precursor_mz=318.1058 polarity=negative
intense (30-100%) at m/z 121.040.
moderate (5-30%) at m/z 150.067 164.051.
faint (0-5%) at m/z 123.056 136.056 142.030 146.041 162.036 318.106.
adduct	[M-H]-
neutral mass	319.1132
candidate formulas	C16H15F2N3O2 (-0.5 ppm), C11H18F5N3S (-3.4 ppm), C19H17N3S (-3.9 ppm), C12H24Cl2FNO3 (+4.2 ppm), C16H18FN3OS (-7.5 ppm); 53 CHNOPSFCl formulas within 10 ppm
formula	C16H15F2N3O2
fragments	164.051 C9H7FNO-; 162.036 C9H5FNO-; 150.067 C7H8N3O-; 121.040 C6H5N2O-
smiles	O=C(CCc1cccc(F)c1F)N1CCc2nc[nH]c(=O)c2C1
instrument	Bruker timsTOF Pro 2
collision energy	40 eV
ccs	169.8
